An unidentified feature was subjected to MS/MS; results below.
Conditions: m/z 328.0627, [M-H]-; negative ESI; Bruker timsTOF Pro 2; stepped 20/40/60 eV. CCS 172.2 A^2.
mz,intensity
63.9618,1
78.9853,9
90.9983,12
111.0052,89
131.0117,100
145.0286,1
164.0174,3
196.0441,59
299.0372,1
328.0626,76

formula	C15H14F3NO2S
smiles	Cc1ccc(NCc2cc(F)c(F)c(F)c2)cc1S(C)(=O)=O
